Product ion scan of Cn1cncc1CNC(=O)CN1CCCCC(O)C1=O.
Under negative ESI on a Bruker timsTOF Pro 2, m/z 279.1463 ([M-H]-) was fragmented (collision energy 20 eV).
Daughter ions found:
Tall	251.152 [C12H19N4O2-]; 279.147 [C13H19N4O3-]
Medium	167.094 [C7H11N4O-]; 233.141 [C12H17N4O-]; 249.137 [C12H17N4O2-]
CCS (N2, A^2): 167.4
